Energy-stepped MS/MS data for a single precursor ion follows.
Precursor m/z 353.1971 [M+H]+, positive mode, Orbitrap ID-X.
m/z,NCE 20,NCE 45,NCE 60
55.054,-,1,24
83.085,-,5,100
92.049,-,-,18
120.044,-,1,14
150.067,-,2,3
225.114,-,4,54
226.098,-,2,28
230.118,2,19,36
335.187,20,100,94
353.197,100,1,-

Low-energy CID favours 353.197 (C20H25N4O2+), whereas high-energy CID favours 83.085 (C6H11+).
formula: C20H24N4O2
smiles: O=C(Nc1cc2n(n1)CCC2)c1cccc(NC(=O)C2CCCCC2)c1
